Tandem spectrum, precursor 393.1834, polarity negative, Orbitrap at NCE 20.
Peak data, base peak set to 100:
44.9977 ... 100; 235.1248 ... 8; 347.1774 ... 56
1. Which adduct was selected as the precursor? [M+HCOO]-
2. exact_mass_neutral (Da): 348.1849
3. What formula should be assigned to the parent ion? C20H26FN2O5-
4. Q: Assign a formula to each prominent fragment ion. 347.1774 C19H24FN2O3-; 235.1248 C13H16FN2O-
5. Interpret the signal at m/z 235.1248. C13H16FN2O-
6. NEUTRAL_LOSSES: CH2O2 (formic acid from the adduct) to 347.1774
7. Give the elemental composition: C19H25FN2O3
8. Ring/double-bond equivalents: 8
9. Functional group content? amide, alcohol, benzene ring, piperidine, aryl fluoride
10. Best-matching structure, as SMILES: O=C(NCc1ccc(F)cc1)C1CCN(C(=O)C2(O)CCCC2)CC1
